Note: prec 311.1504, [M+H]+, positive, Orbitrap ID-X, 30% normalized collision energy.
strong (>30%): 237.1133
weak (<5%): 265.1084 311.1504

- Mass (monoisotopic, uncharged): 310.1430
- Deduce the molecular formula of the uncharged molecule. C17H18N4O2
- In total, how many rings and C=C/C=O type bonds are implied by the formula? 11
- Groups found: amide, benzene ring, pyridine, pyrazole
- Proposed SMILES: CCOC(C(=O)Nc1cnc2n[nH]c(C)c2c1)c1ccccc1
